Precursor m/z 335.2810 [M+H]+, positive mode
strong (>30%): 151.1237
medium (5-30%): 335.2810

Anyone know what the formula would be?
C19H34N4O
What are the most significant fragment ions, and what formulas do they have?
151.1237 C9H15N2+
Connectivity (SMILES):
N1(Cc2c(CC)nn(C)c2CC)CCCC(CC(C)(C)C(N)=O)C1
MS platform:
Bruker timsTOF Pro 2
Energy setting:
20 eV
Collision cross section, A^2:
182.2
